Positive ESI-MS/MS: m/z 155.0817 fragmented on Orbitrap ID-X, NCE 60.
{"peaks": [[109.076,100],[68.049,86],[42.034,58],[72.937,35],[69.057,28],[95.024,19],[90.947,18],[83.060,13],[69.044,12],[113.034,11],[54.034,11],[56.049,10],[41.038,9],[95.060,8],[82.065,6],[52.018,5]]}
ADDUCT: [M+H]+
FORMULA: C7H10N2O2
NEUTRAL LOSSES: CH2O2 (formic acid (or H2O + CO)) to 109.076; C2H4O2 (acetic acid) to 95.060
SMILES: Cc1n[nH]c(C)c1CC(=O)O
